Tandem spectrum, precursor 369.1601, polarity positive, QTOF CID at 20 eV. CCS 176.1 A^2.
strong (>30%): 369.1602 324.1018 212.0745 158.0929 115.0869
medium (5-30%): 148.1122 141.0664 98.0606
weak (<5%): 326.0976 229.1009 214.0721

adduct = [M+H]+
formula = C16H24N4O4S
precursor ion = C16H25N4O4S+
neutral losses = C2H7N (dimethylamine or ethylamine) to 324.1018
rdbe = 7
smiles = CC(NC(=O)NCC1CCC(=O)N1)c1ccc(S(=O)(=O)N(C)C)cc1
